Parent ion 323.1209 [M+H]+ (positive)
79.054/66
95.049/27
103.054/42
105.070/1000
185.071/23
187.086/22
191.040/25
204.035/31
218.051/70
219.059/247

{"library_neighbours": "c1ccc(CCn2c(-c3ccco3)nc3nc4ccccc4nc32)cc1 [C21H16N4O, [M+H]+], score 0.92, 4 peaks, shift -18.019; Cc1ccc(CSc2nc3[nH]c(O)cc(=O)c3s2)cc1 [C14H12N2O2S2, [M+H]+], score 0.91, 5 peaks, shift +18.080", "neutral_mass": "322.1140", "formula": "C19H18N2OS", "rdbe": "12", "groups": "methoxy, thioether, benzene ring", "smiles": "COc1ccc(-c2ccc(SCc3ccccc3C)nn2)cc1", "instrument": "Orbitrap ID-X", "collision_energy": "NCE 60%"}
